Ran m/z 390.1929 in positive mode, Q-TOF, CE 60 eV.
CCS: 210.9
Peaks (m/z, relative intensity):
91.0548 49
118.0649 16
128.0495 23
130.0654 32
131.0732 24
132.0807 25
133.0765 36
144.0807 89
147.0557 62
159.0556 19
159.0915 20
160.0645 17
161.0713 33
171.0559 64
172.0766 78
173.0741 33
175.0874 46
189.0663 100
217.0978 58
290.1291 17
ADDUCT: [M+H]+
FORMULA: C22H23N5O2
GROUPS: amide; lactam; benzene ring
SMILES: CCN1C(=O)CCc2cc(NC(=O)c3nnn(-c4ccc(C)cc4)c3C)ccc21
